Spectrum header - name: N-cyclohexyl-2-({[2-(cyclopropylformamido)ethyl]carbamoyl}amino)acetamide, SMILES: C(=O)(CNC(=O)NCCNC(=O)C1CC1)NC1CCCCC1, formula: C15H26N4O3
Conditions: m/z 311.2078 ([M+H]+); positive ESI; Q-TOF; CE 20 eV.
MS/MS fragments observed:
mz,intensity
69.034,35
100.113,39
112.076,53
129.103,80
155.083,221
157.134,999
183.113,26
184.109,26
212.103,213
311.208,34
